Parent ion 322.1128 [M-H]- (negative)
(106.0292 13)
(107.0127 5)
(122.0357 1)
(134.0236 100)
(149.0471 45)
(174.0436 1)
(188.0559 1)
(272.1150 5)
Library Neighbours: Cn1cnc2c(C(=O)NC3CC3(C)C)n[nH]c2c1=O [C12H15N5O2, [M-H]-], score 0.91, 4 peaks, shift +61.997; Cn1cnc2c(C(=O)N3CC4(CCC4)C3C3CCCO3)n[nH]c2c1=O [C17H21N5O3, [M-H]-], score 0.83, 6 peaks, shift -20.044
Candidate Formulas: C17H17N5S (-1.2 ppm), C14H15F2N5O2 (+2.2 ppm), C19H18ClN3 (+3.6 ppm), C14H24ClFNO2P (-5.1 ppm), C8H20ClF2N5O4 (+8.9 ppm); 44 CHNOPSFCl formulas within 10 ppm
Formula: C14H15F2N5O2
Smiles: Cn1cnc2c(C(=O)NCC34CCCC3C4(F)F)n[nH]c2c1=O
Instrument: Bruker timsTOF Pro 2
Collision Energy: 40 eV
Ccs: 177.0
